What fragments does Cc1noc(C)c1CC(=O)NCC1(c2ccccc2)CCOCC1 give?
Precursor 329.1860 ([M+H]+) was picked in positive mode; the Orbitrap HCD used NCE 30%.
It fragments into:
Medium: [70.0649 [C4H8N+]; 91.0540 [C7H7+]; 105.0697 [C8H9+]; 131.0854 [C10H11+]; 145.1012 [C11H13+]; 167.0815 [C8H11N2O2+]; 171.0206; 175.1119 [C12H15O+]; 192.1383 [C12H18NO+]; 193.1336 [C11H17N2O+]; 206.0975]
Tall: [110.0598 [C6H8NO+]; 129.0697 [C10H9+]; 138.0549 [C7H8NO2+]; 155.0815 [C7H11N2O2+]; 157.1012 [C12H13+]; 329.1863 [C19H25N2O3+]]
